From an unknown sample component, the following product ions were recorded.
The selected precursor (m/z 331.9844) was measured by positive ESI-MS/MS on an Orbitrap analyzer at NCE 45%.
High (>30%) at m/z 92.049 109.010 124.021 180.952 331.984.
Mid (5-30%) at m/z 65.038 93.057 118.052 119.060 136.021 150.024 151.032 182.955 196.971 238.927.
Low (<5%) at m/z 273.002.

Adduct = [M+H]+
Formula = C14H10BrN3S
Smiles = Brc1ccc(-c2nnc(Nc3ccccc3)s2)cc1
Name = 5-(4-bromophenyl)-N-phenyl-1,3,4-thiadiazol-2-amine
